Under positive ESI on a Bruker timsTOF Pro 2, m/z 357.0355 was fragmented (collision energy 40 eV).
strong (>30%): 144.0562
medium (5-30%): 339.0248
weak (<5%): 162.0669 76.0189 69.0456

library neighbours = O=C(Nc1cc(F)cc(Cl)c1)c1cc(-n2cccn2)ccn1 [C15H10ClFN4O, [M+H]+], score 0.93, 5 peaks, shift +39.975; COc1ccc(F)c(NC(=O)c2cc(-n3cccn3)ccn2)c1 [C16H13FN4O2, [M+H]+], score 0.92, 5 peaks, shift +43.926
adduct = [M+H]+
neutral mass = 356.0273
formula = C16H13BrN4O
fragments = 339.0248 C16H12BrN4+, 144.0562 C8H6N3+, 76.0189 C5H2N+
neutral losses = H2O (water) to 339.0248
groups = amide, benzene ring, pyridine, pyrazole, aryl bromide
smiles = c1cc(C)cc(Br)c1NC(=O)c1cc(-n2cccn2)ccn1
name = N-(2-bromo-4-methylphenyl)-4-(1H-pyrazol-1-yl)pyridine-2-carboxamide
